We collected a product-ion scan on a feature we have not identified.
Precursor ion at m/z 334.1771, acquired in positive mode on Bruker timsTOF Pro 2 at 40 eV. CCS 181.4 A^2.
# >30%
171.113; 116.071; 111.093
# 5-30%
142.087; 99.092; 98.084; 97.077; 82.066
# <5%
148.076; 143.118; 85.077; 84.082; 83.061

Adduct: [M+H]+
Neutral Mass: 333.1689
Precursor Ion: C17H24N3O4+
Fragments: 171.113 C8H15N2O2+, 142.087 C7H12NO2+, 116.071 C5H10NO2+, 111.093 C6H11N2+, 99.092 C5H11N2+, 98.084 C5H10N2+, 97.077 C5H9N2+, 82.066 C5H8N+
Formula: C17H23N3O4
Rdbe: 8
Groups: amide; methoxy; tertiary amine; benzene ring; piperazine
Smiles: COCC(=O)N1CCN(CC(=O)N2CCOc3ccccc32)CC1
